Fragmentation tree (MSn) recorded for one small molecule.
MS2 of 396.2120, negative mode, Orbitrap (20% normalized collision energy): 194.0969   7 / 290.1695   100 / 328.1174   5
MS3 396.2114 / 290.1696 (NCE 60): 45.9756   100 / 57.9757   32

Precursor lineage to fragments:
C23H30N3OS-, minus C7H6O gives C16H24N3S-
Adduct: [M-H]-. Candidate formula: C23H31N3OS. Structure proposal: CN(C)C1CCCCC1NC(=S)NC(c1ccccc1)C(O)c1ccccc1.
